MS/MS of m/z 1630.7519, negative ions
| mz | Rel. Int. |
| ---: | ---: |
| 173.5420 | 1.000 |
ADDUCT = [M]-
FORMULA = C82H103ClN18O16
INSTRUMENT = Orbitrap ID-X
COLLISION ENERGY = NCE 20
